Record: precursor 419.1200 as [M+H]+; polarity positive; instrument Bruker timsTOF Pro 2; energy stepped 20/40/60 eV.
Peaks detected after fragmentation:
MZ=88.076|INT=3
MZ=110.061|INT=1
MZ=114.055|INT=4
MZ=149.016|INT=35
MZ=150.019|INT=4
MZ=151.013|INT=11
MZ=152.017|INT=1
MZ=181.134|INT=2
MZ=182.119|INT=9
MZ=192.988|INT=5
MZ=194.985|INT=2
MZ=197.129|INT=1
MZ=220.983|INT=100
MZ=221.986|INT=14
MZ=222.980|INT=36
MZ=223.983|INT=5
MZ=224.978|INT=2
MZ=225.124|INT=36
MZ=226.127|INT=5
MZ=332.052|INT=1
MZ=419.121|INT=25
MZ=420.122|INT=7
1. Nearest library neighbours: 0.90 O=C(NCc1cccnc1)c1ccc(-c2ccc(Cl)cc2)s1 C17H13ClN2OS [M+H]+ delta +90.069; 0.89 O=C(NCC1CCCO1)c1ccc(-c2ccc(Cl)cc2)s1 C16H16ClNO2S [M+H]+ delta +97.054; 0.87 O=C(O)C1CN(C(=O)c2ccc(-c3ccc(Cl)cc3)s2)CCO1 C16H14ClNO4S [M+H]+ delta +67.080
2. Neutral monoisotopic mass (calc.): 418.1118
3. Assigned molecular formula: C21H23ClN2O3S
4. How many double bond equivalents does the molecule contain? 11
5. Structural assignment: O=C(c1ccc(-c2ccc(Cl)cc2)s1)N1CCCC(C(=O)N2CCOCC2)C1
